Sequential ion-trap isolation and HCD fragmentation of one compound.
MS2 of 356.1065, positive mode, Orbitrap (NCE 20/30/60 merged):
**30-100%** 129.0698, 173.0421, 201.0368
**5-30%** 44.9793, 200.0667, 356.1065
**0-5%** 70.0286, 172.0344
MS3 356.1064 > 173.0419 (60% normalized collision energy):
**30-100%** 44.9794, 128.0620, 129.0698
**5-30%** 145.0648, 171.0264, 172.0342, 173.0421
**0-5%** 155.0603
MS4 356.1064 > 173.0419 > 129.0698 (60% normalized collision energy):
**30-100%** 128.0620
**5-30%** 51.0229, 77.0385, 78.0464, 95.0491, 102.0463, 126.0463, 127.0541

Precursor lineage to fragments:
C18H18N3O3S+ -(C7H9N3O3)-> C11H9S+ -(CS)-> C10H9+
1. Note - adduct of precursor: [M+H]+
2. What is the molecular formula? C18H17N3O3S
3. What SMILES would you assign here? Cc1ccc(-c2ccsc2C(=O)N2CCN3C(=O)NC(=O)C3C2)cc1
